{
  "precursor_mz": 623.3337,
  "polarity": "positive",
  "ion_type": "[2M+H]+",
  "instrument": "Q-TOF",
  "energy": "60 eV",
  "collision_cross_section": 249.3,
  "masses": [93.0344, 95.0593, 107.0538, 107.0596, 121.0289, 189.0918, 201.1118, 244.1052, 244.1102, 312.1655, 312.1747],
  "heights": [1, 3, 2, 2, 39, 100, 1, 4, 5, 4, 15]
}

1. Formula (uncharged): C18H21N3O2
2. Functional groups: amide; benzene ring; pyrazole
3. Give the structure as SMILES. O=C(c1cccc(OC2CCCC2)c1)N1CCc2[nH]ncc2C1
